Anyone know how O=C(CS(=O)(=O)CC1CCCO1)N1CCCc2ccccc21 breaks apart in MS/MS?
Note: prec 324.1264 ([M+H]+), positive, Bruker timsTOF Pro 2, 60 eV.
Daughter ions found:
strong (above 30% of base peak)	106.066 [C7H8N+], 132.081 [C9H10N+], 174.092 [C11H12NO+]
medium (5-30%)	67.054 [C5H7+], 115.055 [C9H7+], 117.058 [C8H7N+], 118.065 [C8H8N+], 130.066 [C9H8N+], 134.097 [C9H12N+], 146.061 [C9H8NO+], 156.081 [C11H10N+], 160.077 [C10H10NO+]
weak (below 5%)	79.055 [C6H7+], 91.054 [C7H7+], 117.070 [C9H9+], 142.066 [C10H8N+]
